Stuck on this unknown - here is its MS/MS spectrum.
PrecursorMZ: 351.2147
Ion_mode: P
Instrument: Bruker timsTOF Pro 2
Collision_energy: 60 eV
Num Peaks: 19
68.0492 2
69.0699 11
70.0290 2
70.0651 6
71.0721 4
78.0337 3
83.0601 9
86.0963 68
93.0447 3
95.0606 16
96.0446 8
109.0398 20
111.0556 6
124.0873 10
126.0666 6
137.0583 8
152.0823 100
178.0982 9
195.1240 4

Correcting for [M+H]+, the parent compound comes out at 351.2147 - 1.0073 = 350.2074 Da.
Formula: C16H26N6O3, +2.2 ppm, RDBE 7 (one of 31 candidates at 10 ppm).
Fragment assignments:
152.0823 C7H10N3O+, loss of C9H17N3O2
109.0398 C5H5N2O+, loss of C11H22N4O2
95.0606 C5H7N2+, loss of C11H20N4O3
86.0963 C5H12N+, loss of C11H15N5O3
69.0699 C5H9+, loss of C11H18N6O3
Possible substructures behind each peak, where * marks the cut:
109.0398 *c1nccc(OC)n1
86.0963 *NC(*)C(C)(C)C
69.0699 *C(*)C(C)(C)C
The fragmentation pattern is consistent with COc1ccnc(N2CCN(C(=O)C(NC(N)=O)C(C)(C)C)CC2)n1, formula C16H26N6O3.
